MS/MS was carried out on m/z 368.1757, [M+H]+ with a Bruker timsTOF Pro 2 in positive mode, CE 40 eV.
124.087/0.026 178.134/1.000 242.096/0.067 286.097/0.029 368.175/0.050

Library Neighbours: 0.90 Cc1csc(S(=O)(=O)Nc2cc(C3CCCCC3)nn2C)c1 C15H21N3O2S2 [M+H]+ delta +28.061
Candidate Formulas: C14H19F2N9O (+1.0 ppm), C16H25N5O3S (+1.7 ppm), C15H27ClFN3O4 (+2.8 ppm), C14H27FN3O5P (+3.2 ppm), C17H26N3O4P (+6.3 ppm); 57 CHNOPSFCl formulas within 10 ppm
Formula: C16H25N5O3S
Smiles: C(COC)n1cc(S(=O)(=O)Nc2cc(C3CCCCC3)nn2C)cn1
Name: N-(3-cyclohexyl-1-methyl-1H-pyrazol-5-yl)-1-(2-methoxyethyl)-1H-pyrazole-4-sulfonamide
